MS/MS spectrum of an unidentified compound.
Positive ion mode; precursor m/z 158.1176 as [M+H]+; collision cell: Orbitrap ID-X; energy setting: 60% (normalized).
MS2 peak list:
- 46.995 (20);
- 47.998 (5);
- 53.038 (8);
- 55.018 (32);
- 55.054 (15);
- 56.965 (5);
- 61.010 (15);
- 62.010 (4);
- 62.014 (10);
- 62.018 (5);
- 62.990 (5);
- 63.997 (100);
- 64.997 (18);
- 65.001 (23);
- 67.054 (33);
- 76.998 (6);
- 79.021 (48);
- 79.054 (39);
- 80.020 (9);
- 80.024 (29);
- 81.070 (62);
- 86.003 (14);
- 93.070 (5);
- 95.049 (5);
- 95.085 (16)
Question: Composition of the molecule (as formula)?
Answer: C8H15NO2
Question: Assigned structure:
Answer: NCC1(CC(=O)O)CCCC1
Question: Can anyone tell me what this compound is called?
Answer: Gababutin
